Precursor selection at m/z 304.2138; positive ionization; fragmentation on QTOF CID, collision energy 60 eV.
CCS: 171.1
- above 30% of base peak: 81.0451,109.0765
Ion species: [M+H]+
Theoretical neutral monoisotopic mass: 303.2059
Possible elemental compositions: C16H25N5O (+2.0 ppm), C16H33NS2 (+3.6 ppm), C15H29NO5 (+6.4 ppm); 8 CHNOPSFCl formulas within 10 ppm
Determine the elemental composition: C16H25N5O
Main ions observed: 109.0765 C6H9N2+, 81.0451 C4H5N2+
double_bond_equivalents: 7
Functional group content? secondary amine, imidazole, pyrazole
Proposed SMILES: CCn1cc(CNC2CCCOC2c2nccn2CC)cn1
